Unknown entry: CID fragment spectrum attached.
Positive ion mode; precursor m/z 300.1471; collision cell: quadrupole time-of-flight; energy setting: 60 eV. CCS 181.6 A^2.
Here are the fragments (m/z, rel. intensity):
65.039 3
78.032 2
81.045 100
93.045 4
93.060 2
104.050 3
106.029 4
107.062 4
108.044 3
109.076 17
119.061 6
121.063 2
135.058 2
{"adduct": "[M+H]+", "formula": "C15H17N5O2", "smiles": "CCn1cc(CC(=O)Nc2cn(C)nc2-c2ccco2)cn1"}
